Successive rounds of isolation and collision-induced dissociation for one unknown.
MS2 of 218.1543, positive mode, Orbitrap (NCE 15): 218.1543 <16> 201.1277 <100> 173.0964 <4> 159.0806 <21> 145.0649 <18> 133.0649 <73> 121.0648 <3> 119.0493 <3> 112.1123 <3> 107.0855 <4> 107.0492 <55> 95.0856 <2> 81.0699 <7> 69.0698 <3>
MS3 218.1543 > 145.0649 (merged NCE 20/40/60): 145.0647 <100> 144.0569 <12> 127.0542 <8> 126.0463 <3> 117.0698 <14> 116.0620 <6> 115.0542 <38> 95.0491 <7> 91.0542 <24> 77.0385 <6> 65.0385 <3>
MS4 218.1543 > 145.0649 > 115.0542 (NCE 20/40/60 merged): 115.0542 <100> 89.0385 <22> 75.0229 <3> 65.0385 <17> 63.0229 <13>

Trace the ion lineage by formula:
C14H20NO+ -(C4H11N)-> C10H9O+ -(CH2O)-> C9H7+
- Anyone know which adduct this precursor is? [M+H-H2O]+
- Formula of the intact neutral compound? C14H21NO2
- State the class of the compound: Organic oxygen compounds > Organooxygen compounds > Alcohols and polyols
- Resolved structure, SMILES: NCC(c1ccc(O)cc1)C1(O)CCCCC1
